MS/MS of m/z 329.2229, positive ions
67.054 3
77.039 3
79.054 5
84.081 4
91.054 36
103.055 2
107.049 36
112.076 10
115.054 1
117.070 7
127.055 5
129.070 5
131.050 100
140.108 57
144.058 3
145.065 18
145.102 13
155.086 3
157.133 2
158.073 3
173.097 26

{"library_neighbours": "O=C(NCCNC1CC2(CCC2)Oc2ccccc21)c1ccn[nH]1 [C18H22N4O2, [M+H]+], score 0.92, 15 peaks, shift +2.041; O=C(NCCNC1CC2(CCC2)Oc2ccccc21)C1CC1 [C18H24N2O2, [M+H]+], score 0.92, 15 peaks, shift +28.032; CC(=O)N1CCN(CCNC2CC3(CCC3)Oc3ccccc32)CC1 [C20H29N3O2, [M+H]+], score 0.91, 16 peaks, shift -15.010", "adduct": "[M+H]+", "candidate_formulas": "C15H31F3N2S (-1.2 ppm), C20H28N2O2 (+1.7 ppm), C10H29FN8OS (-3.9 ppm), C15H29ClN6 (+4.3 ppm), C15H26F2N6 (-9.4 ppm); 19 CHNOPSFCl formulas within 10 ppm", "formula": "C20H28N2O2", "diagnostic_ions": "91.054 = benzyl/tropylium", "rdbe": "8", "name": "1-[3-({3,4-dihydrospiro[1-benzopyran-2,1'-cyclobutan]-4-yl}amino)propyl]piperidin-2-one", "smiles": "O=C1CCCCN1CCCNC1CC2(CCC2)Oc2ccccc21", "instrument": "Bruker timsTOF Pro 2", "collision_energy": "40 eV", "ccs": "181.8"}
